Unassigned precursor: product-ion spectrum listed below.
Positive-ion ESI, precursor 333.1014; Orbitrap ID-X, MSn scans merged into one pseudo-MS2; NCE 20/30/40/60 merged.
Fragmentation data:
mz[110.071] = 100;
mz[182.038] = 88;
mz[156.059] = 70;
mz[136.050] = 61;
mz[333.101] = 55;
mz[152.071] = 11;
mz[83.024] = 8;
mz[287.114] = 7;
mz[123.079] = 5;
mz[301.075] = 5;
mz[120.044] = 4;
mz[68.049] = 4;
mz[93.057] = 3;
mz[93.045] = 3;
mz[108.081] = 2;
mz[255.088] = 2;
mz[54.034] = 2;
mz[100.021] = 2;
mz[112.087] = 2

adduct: [M+H]+
formula: C15H16N4O3S
smiles: COC(=O)c1ccc(NC(=O)Nc2c3c(nn2C)CSC3)cc1
